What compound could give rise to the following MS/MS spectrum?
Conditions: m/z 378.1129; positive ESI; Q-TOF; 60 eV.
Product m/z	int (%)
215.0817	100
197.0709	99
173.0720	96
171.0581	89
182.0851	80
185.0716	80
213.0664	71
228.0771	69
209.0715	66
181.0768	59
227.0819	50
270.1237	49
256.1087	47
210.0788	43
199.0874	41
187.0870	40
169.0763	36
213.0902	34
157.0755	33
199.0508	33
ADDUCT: [M+H]+
FORMULA: C17H19N3O5S
GROUPS: amide; pyridine; furan
SMILES: n1oc2nc(-c3cc(C)oc3C)cc(C(=O)NCCS(C)(=O)=O)c2c1C
